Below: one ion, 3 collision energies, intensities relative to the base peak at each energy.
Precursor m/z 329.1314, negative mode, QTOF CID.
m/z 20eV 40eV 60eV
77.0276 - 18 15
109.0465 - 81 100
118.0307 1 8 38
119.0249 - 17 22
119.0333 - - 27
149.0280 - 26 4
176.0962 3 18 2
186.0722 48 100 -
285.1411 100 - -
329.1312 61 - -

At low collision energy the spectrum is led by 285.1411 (C17H18FN2O-); at high energy, 109.0465 (C7H6F-) takes over.
{"adduct": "[M-H]-", "formula": "C18H19FN2O3", "name": "2-{[(2-fluorophenyl)methyl](2-methylpropyl)carbamoyl}pyridine-4-carboxylic acid", "smiles": "CC(C)CN(Cc1ccccc1F)C(=O)c1cc(C(=O)O)ccn1"}
